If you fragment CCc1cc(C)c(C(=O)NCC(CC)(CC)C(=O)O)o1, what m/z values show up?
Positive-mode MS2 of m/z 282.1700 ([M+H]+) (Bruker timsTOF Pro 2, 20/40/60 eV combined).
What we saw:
137.060 999
236.165 213
264.160 128
166.087 70
122.036 27
79.054 23
CCS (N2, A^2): 166.9
